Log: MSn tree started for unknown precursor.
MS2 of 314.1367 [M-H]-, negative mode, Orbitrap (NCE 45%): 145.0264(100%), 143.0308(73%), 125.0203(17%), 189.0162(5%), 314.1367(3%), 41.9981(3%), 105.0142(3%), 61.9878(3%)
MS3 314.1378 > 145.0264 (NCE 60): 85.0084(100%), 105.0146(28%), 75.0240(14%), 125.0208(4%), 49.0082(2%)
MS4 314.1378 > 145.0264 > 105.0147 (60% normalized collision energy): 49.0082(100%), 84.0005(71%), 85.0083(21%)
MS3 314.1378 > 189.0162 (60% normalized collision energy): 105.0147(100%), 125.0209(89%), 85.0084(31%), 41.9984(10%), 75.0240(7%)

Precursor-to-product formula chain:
C16H19F3NO2- -(C9H15NO2)-> C7H4F3- -(F2H2)-> C7H2F-
Formula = C16H20F3NO2
Smiles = CC(C)(NC(=O)c1ccc(C(F)F)c(F)c1)C1CCOCC1
